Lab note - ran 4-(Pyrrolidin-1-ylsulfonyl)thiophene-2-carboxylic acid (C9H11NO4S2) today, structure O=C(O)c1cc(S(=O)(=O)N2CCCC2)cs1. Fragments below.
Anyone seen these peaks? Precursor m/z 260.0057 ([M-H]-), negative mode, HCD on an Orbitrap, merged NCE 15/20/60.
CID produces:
**tall, > 30 %** 82.9955 [C4H3S-] 216.0152 [C8H10NO2S2-]
**medium, 5–30 %** 63.9619 [O2S-] 64.9698 [HO2S-] 146.9575 [C4H3O2S2-] 260.0051 [C9H10NO4S2-]
**short, ≤ 5 %** 56.9799 80.9800 [C4HS-]
